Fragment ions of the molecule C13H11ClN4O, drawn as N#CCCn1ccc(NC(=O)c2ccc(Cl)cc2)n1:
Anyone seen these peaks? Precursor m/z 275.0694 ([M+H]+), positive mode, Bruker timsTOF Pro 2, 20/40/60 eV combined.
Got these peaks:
138.9952:100[C7H4ClO+] 110.9995:94[C6H4Cl+] 204.0323:24[C10H7ClN3+] 222.0442:23[C10H9ClN3O+] 75.0225:20[C6H3+] 275.0708:12[C13H12ClN4O+] 120.0542:8[C6H6N3+] 110.0360:5 257.0585:5[C13H10ClN4+]
